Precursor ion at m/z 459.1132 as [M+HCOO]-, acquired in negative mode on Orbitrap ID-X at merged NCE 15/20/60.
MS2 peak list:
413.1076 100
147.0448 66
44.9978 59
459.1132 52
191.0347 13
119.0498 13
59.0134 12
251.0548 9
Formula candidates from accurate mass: C18H21F3N4S2 (-2.4 ppm), C18H22O11 (-2.9 ppm), C11H21F2N8O3PS (-3.1 ppm), C20H25ClFO4P (-3.2 ppm), C9H25Cl2FN8O3S (+4.5 ppm); 109 CHNOPSFCl formulas within 5 ppm
What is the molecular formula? C18H22O11
Which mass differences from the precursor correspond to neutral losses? CH2O2 (formic acid from the adduct) to 413.1076
Notable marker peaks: 59.0134 = acetate or sugar cross-ring ion
What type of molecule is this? Carbohydrates and carbohydrate conjugates
Predicted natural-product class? Terpenoids > Monoterpenoids > Iridoids monoterpenoids
What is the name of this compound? Asperuloside
Structure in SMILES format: CC(=O)OCC1=CC2OC(=O)C3=COC(OC4OC(CO)C(O)C(O)C4O)C1C32
Anyone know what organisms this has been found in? Morinda citrifolia, Paederia scandens, Paederia foetida and 57 more
